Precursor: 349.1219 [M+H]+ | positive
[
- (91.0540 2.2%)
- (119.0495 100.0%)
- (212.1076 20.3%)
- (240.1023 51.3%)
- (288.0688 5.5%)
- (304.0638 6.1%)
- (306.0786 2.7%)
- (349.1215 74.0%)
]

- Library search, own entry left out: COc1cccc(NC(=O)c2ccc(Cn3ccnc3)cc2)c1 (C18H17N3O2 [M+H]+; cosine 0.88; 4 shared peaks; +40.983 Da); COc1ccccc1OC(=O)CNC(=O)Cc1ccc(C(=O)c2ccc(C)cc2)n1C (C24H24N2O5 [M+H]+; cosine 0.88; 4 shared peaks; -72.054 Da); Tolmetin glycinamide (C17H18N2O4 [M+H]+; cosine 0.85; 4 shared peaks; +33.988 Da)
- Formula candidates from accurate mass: C17H20N2O4S (+0.7 ppm), C10H15ClF2N10 (+2.4 ppm), C14H22Cl2N4O2 (+7.6 ppm), C15H19F3N2O2S (+7.7 ppm); 89 CHNOPSFCl formulas within 10 ppm
- Elemental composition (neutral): C17H20N2O4S
- Ion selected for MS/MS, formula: C17H21N2O4S+
- Please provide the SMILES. C(=O)(Nc1ccc(OC)c(S(=O)(=O)N(C)C)c1)c1cccc(C)c1
- Which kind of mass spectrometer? Bruker timsTOF Pro 2
- Which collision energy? 20 eV
- CCS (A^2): 187.0
